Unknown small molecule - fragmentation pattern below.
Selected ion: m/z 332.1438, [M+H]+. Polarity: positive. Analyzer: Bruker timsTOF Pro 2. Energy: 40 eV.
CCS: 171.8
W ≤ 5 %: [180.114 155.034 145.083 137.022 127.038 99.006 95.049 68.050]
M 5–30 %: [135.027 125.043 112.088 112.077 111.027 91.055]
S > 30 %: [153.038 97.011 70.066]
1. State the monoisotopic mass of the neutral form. 331.1354
2. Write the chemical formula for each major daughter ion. 153.038 C8H9OS+; 135.027 C8H7S+; 125.043 C7H9S+; 97.011 C5H5S+; 70.066 C4H8N+
3. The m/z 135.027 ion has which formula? C8H7S+
4. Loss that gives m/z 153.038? C9H13N3O
5. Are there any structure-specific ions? 70.066 = pyrrolinium (proline/pyrrolidine immonium)
6. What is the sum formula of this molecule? C17H21N3O2S
7. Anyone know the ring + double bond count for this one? 9
8. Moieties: amide; pyrrolidine; thiophene
9. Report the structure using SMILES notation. O=C(CCCc1cccs1)N1CCCC1c1noc(C2CC2)n1
